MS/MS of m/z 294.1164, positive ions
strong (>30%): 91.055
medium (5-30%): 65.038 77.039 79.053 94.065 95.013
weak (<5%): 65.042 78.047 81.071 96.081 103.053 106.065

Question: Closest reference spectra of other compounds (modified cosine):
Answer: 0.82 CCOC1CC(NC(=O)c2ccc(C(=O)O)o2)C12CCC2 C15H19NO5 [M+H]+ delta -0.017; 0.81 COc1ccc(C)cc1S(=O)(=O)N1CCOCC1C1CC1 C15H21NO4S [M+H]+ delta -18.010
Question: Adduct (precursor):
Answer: [M+H-H2O]+
Question: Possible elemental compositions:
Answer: C15H21NO4S (+1.8 ppm), C13H23F2NOS2 (+2.5 ppm), C11H21NO9 (-6.2 ppm), C12H25NO4S2 (-9.0 ppm), C10H19F2N5O2S (-9.8 ppm); 35 CHNOPSFCl formulas within 10 ppm
Question: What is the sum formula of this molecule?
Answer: C15H21NO4S
Question: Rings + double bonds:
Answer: 6
Question: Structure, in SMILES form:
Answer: Cc1cccc(S(=O)(=O)NC2CC(O)C23CCOCC3)c1
Question: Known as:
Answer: N-[(1R,3R)-3-hydroxy-7-oxaspiro[3.5]nonan-1-yl]-3-methylbenzene-1-sulfonamide
Question: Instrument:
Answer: Bruker timsTOF Pro 2
Question: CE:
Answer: 60 eV
Question: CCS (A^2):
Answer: 161.6
